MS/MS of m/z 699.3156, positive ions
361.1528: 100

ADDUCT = [2M+Na]+
NEUTRAL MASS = 338.1630
FORMULA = C20H22N2O3
FRAGMENTS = 361.1528 C20H22N2NaO3+
INSTRUMENT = Bruker timsTOF Pro 2
COLLISION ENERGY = 20 eV
CCS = 245.5
